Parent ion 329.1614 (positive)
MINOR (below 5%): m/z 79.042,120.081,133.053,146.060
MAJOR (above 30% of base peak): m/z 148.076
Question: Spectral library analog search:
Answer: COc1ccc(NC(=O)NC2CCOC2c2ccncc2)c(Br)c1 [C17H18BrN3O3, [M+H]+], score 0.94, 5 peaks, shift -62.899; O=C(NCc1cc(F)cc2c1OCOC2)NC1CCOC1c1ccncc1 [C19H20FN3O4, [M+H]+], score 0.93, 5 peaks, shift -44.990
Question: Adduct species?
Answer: [M+H]+
Question: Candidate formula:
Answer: C17H20N4O3
Question: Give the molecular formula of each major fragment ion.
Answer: 148.076 C9H10NO+, 146.060 C9H8NO+, 120.081 C8H10N+
Question: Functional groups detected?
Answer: urea, pyridine
Question: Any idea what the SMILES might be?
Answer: Cc1noc(C2CC2)c1NC(=O)NC1CCOC1c1ccncc1
Question: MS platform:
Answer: Bruker timsTOF Pro 2
Question: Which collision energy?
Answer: 40 eV
Question: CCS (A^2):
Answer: 184.0
